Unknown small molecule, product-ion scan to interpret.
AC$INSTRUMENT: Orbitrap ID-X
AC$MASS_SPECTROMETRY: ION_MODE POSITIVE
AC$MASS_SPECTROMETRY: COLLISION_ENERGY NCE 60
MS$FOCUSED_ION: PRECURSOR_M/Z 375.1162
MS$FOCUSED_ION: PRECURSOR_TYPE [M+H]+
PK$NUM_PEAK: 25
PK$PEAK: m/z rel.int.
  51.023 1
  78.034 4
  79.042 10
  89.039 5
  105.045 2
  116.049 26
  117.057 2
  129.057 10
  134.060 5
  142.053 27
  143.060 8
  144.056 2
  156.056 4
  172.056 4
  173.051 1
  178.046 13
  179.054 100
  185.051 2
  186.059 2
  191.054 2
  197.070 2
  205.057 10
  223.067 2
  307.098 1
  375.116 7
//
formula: C20H12F2N6
smiles: FC(F)(c1ccc2ncccc2c1)c1nnc2ccc(-c3ccncc3)nn12
